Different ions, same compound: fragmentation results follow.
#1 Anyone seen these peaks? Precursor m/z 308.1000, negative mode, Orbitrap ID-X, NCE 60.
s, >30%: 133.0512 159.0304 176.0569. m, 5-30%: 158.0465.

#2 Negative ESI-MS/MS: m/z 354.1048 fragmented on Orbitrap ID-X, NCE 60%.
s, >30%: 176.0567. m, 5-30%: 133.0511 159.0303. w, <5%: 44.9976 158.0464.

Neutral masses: 309.1073 from 308.1000 as [M-H]-, 309.1066 from 354.1048 as [M+HCOO]-.
formula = C12H15N5O5
fragments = from the [M+HCOO]- precursor, 133.0511 C5H9O4-
class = Nucleosides, nucleotides, and analogues / Pyrrolopyrimidine nucleosides and nucleotides
name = sangivamycin
smiles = c12c(C(N)=O)cn(C3OC(CO)C(O)C3O)c1ncnc2N
